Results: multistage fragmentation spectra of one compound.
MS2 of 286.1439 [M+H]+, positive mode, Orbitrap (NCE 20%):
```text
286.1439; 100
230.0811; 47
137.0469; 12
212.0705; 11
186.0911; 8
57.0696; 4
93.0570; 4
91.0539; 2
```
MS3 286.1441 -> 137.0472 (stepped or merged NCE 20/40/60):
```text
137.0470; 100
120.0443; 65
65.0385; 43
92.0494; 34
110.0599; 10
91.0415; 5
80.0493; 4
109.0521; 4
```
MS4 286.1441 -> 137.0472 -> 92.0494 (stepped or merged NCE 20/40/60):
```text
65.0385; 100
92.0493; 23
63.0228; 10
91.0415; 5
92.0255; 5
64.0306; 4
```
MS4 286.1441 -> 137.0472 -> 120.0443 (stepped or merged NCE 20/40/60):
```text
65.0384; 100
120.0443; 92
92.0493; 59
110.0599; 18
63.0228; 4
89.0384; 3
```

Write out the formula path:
C17H20NO3+ -(C10H13O)-> C7H7NO2+ -(CHO2)-> C6H6N+
C17H20NO3+ -(C10H13O)-> C7H7NO2+ -(HO)-> C7H6NO+
Empirical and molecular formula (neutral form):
C17H19NO3
Proposed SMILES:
CCCCNc1cc(C(=O)O)ccc1Oc1ccccc1
